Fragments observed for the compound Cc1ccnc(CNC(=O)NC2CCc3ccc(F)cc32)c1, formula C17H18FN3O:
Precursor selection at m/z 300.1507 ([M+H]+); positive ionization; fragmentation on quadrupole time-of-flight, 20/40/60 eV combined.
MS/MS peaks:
123.093	999
106.066	894
149.072	503	C8H9N2O+
135.061	340	C9H8F+
115.055	134
77.040	115
79.055	94
109.046	73	C7H6F+
CCS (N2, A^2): 172.9
